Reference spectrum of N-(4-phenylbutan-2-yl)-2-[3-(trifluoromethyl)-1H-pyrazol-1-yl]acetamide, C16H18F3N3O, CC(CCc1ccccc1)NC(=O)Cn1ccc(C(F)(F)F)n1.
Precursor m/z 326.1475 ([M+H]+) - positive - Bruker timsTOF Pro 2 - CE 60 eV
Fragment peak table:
S [>30%]: 91.0545 [C7H7+]
M [5-30%]: 101.0199,134.0353,149.0327 [C5H4F3N2+],177.0280 [C6H4F3N2O+]
W [<5%]: 65.0390,81.0699,95.0856,99.0354 [C4H4FN2+],129.0263 [C5H3F2N2+]
Ion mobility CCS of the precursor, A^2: 170.5
